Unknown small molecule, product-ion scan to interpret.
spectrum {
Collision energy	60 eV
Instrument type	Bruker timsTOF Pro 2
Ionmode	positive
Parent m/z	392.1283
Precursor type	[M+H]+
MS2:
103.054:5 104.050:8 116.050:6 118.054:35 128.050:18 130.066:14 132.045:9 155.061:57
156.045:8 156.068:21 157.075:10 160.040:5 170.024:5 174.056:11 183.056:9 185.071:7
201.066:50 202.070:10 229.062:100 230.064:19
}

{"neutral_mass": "391.1202", "formula": "C18H21N3O5S", "smiles": "CCN(C(=O)c1ccc(-n2ncc(C(=O)O)c2C)cc1)C1CCS(=O)(=O)C1"}
